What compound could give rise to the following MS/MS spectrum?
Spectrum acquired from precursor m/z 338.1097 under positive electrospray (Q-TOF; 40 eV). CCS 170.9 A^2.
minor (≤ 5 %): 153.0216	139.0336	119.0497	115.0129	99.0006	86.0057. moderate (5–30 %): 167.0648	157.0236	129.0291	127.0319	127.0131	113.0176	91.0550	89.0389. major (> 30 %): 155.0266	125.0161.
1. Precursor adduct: [M+H]+
2. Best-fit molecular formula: C16H20ClN3OS
3. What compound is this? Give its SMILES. C(NC1CCN(c2nccs2)CC1)c1c(Cl)cccc1OC
